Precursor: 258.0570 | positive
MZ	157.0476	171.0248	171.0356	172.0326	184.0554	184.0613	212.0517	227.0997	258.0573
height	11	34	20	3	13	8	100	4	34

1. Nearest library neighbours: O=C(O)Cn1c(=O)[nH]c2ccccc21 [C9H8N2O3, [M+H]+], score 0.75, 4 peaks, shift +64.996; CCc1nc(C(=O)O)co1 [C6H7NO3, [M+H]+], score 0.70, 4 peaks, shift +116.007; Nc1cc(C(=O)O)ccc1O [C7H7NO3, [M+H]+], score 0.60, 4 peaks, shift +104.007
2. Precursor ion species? [M+H-H2O]+
3. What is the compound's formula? C11H11F2NO5
4. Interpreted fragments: 212.0517 C10H8F2NO2+; 184.0554 C9H8F2NO+; 171.0248 C8H5F2O2+
5. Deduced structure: C(CO)(NC(=O)c1cccc(OC(F)F)c1)C(=O)O
6. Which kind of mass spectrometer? Bruker timsTOF Pro 2
7. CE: 20 eV
8. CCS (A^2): 153.2
